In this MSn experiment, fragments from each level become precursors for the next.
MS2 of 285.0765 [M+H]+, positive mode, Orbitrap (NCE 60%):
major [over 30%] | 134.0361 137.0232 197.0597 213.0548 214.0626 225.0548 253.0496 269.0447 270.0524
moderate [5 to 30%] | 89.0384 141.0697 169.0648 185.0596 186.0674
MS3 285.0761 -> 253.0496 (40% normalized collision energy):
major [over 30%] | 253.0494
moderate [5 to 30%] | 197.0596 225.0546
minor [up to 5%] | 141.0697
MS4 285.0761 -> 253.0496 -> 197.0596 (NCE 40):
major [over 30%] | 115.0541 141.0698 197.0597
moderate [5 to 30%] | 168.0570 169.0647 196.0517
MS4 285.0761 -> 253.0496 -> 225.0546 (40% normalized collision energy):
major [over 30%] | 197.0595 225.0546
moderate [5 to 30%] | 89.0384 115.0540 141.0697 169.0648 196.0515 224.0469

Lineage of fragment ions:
C16H13O5+ -(CH4O)-> C15H9O4+ -(C2O2)-> C13H9O2+
C16H13O5+ -(CH4O)-> C15H9O4+ -(CO)-> C14H9O3+
1. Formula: C16H12O5
2. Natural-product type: Shikimates and Phenylpropanoids > Isoflavonoids > Isoflavones
3. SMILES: COc1cc(-c2coc3cc(O)ccc3c2=O)ccc1O
4. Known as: 3'-Methoxydaidzein
